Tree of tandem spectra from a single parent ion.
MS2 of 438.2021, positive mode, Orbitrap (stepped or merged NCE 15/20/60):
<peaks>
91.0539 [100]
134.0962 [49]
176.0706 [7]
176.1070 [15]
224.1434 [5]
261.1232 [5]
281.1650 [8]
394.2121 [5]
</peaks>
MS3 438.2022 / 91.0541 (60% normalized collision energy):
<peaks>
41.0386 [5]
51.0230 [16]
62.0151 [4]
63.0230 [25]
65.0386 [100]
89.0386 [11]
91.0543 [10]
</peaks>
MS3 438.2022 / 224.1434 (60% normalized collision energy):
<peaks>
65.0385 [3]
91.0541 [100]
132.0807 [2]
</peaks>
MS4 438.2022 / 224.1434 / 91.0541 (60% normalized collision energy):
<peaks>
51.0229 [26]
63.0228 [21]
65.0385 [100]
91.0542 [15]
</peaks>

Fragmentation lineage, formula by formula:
C24H28N3O5+, minus C17H21N3O5 gives C7H7+
adduct	[M+H]+
formula	C24H27N3O5
smiles	O=C(NCC(=O)N1CCc2ccccc2C1)C1CC(O)CN1C(=O)OCc1ccccc1
